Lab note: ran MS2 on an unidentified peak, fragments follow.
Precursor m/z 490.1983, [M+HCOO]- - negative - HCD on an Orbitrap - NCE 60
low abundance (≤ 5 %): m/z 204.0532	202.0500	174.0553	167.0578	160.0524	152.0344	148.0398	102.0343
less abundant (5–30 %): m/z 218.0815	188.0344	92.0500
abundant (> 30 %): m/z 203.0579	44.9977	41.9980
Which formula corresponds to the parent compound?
C26H27N3O4
Groups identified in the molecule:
lactam; methoxy; urea; benzene ring
Enter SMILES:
C(NC(=O)NC1CC(=O)N(c2ccc(OC)c(OC)c2)C1)(c1ccccc1)c1ccccc1
